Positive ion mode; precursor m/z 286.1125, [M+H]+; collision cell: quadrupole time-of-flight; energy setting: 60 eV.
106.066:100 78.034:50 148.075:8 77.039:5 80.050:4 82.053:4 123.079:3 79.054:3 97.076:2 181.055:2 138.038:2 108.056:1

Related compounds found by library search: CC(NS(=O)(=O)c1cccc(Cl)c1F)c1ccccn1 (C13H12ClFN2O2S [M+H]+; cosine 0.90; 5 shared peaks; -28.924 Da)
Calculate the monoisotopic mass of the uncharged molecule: 285.1048
Formula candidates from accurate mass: C14H15N5S (+1.4 ppm), C13H17ClFN3O (+2.8 ppm), C11H13F2N5O2 (+5.2 ppm), C8H20ClN5O2S (+9.1 ppm), C10H17F2NO6 (+9.9 ppm); 29 CHNOPSFCl formulas within 10 ppm
Empirical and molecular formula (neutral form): C14H15N5S
Identify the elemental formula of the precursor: C14H16N5S+
Label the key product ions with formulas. 148.075 C7H8N4+, 106.066 C7H8N+, 80.050 C5H6N+, 78.034 C5H4N+, 77.039 C6H5+
Report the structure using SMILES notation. Cc1cc2nnc(SCCc3ccccn3)n2c(C)n1
